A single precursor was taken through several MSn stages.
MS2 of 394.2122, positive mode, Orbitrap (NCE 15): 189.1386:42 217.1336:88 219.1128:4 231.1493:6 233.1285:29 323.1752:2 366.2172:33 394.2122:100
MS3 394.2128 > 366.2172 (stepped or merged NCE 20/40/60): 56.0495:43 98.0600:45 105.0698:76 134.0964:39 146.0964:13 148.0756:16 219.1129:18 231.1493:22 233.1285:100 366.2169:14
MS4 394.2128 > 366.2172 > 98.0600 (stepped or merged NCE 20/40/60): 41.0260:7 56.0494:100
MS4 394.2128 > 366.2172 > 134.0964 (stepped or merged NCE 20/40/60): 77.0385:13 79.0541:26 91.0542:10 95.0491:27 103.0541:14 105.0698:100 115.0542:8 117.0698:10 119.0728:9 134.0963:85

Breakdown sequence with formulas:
C23H28N3O3+ -(CO)-> C22H28N3O2+ -(C17H20N2O)-> C5H8NO+
C23H28N3O3+ -(CO)-> C22H28N3O2+ -(C13H16N2O2)-> C9H12N+
adduct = [M+H]+
formula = C23H27N3O3
smiles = O=C1NCCCN(CCC(=O)N2CCOc3ccccc32)C1Cc1ccccc1
